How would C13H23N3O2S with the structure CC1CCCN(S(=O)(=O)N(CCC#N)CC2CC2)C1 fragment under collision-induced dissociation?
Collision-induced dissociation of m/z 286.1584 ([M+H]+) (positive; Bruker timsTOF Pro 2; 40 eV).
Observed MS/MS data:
data <- data.frame(x = c(191.0856, 162.0586, 140.1432, 123.0921, 100.1123, 98.0967, 96.0808, 94.0654, 84.0808, 83.0855, 82.0654, 81.0703, 70.0652, 69.0699),
  y = c(110, 178, 40, 25, 304, 999, 41, 47, 568, 23, 49, 37, 70, 91),
  annotation = c("C7H15N2O2S+", "C6H12NO2S+", NA, "C7H11N2+", "C6H14N+", "C6H12N+", "C6H10N+", "C6H8N+", "C5H10N+", "C6H11+", "C5H8N+", "C6H9+", "C4H8N+", "C5H9+"))
Collision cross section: 159.7
